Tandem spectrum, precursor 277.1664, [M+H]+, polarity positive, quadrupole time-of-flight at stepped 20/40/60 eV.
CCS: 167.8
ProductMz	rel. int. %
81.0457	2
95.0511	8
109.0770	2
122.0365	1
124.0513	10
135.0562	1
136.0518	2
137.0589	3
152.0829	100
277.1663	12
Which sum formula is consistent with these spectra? C14H20N4O2. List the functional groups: urea, furan, pyrazole. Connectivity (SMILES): CCc1nn(C)cc1NC(=O)N(C)C(C)c1ccco1.
